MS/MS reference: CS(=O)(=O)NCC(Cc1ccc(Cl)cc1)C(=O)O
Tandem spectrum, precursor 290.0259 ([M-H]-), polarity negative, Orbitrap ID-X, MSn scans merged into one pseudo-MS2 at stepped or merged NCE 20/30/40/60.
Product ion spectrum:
61.971=0.18
63.962=0.60
78.973=0.90
93.997=1.00
151.032=0.04
183.021=0.10
212.048=0.08
290.025=0.26
